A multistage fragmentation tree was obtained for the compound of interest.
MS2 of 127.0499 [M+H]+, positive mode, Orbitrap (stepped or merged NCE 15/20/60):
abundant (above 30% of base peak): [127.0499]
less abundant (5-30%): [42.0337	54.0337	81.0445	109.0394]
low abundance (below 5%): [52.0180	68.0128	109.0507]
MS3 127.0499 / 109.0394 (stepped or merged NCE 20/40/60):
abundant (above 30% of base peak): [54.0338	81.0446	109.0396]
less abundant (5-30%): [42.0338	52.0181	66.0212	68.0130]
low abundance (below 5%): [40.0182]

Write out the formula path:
C5H7N2O2+, minus H2O gives C5H5N2O+
formula	C5H6N2O2
smiles	Cn1cnc(C(=O)O)c1
